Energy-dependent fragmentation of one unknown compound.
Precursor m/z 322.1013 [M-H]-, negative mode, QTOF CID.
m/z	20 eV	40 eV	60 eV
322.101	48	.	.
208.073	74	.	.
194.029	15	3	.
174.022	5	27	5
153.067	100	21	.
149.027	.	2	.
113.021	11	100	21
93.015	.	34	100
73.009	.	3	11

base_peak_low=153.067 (C7H9N2O2-); base_peak_high=93.015 (C6H2F-)
What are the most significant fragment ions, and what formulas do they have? 208.073 C9H10N3O3-; 153.067 C7H9N2O2-; 113.021 C6H3F2-; 93.015 C6H2F-
Provide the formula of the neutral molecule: C15H15F2N3O3
Output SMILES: O=C(NCc1nnc(C2CCCOC2)o1)c1cccc(F)c1F
